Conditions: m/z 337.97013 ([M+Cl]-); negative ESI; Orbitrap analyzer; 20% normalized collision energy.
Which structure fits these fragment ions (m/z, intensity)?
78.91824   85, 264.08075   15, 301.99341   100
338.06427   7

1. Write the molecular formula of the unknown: C13H10BrN3O
2. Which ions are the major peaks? 301.99341 C13H9BrN3O-; 78.91824 Br-
3. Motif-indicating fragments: 78.91824 = bromide
4. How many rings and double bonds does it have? 10
5. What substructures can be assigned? amide, benzene ring, pyridine, aryl bromide
6. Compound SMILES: c1cccc(C(=O)NN=Cc2ccncc2)c1Br
